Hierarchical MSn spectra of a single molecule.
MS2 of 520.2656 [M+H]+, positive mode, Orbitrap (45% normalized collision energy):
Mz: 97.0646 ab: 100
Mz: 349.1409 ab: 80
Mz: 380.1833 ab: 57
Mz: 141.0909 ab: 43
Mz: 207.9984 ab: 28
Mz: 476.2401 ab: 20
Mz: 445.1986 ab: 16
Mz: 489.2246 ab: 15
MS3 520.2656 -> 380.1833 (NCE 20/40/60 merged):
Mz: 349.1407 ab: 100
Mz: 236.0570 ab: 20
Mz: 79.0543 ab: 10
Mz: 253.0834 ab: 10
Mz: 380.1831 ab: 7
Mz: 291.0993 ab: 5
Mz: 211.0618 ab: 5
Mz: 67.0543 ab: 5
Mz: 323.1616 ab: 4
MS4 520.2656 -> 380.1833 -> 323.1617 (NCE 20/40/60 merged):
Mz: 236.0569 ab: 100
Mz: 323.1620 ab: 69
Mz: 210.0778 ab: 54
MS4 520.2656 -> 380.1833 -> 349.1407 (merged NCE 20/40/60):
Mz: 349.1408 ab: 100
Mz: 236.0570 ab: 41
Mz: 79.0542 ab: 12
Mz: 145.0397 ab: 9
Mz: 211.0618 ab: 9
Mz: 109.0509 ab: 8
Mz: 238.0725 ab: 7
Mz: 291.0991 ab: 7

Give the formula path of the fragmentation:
C27H34N7O4+ -(C8H12O2)-> C19H22N7O2+ -(C2H3NO)-> C17H19N6O+
C27H34N7O4+ -(C8H12O2)-> C19H22N7O2+ -(CH5N)-> C18H17N6O2+
Q: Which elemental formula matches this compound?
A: C27H33N7O4
Q: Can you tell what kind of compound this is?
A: Benzenoids > Benzene and substituted derivatives > N-phenylureas
Q: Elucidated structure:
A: CNC(=O)Nc1ccc(-c2nc(N3CC4CCC(C3)O4)c3cnn(C4CCC5(CC4)OCCO5)c3n2)cc1
